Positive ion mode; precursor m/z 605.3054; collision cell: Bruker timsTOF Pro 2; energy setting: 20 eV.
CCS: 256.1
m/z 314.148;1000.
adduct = [2M+Na]+
formula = C15H21N3O3
precursor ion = C30H42N6NaO6+
